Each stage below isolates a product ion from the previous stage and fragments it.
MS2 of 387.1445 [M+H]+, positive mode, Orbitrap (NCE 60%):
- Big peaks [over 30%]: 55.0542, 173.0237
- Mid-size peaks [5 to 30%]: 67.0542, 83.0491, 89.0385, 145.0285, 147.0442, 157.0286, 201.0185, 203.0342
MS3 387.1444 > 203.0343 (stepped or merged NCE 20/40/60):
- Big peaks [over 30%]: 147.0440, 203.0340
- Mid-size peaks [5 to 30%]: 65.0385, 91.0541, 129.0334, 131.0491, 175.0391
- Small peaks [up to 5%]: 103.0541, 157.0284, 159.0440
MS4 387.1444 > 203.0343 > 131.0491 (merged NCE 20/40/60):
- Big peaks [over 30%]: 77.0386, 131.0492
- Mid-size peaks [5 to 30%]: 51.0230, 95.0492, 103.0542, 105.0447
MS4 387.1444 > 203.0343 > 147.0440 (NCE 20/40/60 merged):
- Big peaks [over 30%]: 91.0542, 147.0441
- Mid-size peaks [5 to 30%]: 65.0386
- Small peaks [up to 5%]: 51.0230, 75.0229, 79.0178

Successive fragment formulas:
C21H23O7+ -(C10H16O3)-> C11H7O4+ -(C2O3)-> C9H7O+
C21H23O7+ -(C10H16O3)-> C11H7O4+ -(C2O2)-> C9H7O2+
Chemical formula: C21H22O7
Connectivity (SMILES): c1c2ccoc2c(OCC(O)C(C)(C)OC(=O)C(C)=CC)c2oc(=O)ccc12
